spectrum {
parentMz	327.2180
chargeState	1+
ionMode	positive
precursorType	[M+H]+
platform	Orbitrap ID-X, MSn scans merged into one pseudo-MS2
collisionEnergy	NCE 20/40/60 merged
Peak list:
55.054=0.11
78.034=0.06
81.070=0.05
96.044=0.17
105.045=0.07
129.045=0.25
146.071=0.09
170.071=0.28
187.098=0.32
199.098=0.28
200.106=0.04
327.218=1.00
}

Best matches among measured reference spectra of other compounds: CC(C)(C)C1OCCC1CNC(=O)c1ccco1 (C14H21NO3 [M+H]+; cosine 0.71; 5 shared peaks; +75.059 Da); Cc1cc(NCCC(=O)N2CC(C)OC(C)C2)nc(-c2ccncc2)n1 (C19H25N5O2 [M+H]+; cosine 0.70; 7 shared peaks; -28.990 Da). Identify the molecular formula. C19H26N4O. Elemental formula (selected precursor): C19H27N4O+. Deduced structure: Cc1nc(NCCC2CC(C)OC(C)C2)cc(-c2ccccn2)n1.
